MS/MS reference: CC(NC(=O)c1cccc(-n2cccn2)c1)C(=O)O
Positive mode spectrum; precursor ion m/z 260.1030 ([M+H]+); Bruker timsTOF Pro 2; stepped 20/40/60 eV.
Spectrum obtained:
dominant (above 30% of base peak): [143.0612 [C9H7N2+] 171.0563 [C10H7N2O+]]
intermediate (5-30%): [89.0394 [C7H5+] 116.0502 [C8H6N+] 117.0474 142.0534 [C9H6N2+]]
minor (below 5%): [90.0346 [C6H4N+] 189.0666]
CCS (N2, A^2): 164.7
